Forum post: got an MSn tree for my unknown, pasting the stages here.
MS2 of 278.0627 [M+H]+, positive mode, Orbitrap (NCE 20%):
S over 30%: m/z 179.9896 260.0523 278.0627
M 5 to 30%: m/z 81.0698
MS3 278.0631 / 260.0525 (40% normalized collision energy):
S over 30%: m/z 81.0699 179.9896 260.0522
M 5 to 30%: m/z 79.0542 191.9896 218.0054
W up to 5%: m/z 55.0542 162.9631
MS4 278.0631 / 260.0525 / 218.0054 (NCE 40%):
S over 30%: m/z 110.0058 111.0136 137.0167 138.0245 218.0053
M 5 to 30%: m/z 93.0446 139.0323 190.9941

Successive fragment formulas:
C9H16N3O3S2+, minus H2O gives C9H14N3O2S2+, minus C3H6 gives C6H8N3O2S2+
Formula: C9H15N3O3S2
Smiles: NS(=O)(=O)c1cnc(NC2CCCC(O)C2)s1
